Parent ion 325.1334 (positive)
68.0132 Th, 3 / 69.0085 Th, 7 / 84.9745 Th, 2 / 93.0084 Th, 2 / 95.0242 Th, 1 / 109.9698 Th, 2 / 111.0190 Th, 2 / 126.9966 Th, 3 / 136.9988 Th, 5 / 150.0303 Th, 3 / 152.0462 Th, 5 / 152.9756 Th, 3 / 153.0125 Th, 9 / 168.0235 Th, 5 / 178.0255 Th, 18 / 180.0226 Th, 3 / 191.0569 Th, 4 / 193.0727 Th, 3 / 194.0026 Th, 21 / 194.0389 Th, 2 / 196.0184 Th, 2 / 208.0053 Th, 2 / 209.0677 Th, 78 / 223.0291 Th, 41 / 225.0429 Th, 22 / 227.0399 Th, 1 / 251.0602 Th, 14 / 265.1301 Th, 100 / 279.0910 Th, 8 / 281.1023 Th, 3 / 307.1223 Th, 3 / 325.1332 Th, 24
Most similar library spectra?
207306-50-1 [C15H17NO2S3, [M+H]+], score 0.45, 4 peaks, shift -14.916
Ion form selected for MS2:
[M+H]+
What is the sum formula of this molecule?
C14H20N4O3S
Top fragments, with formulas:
307.1223 C14H19N4O2S+; 279.0910 C12H15N4O2S+; 251.0602 C10H11N4O2S+; 225.0429 C8H9N4O2S+; 223.0291 C8H7N4O2S+; 191.0569 C8H7N4O2+
What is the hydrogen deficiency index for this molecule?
7
Annotated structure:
Cc1nc(SCCO)c2c(=O)n(C)c(=O)n(CC(C)C)c2n1
Which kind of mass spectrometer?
Bruker timsTOF Pro 2
Energy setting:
stepped 20/40/60 eV
CCS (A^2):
173.7
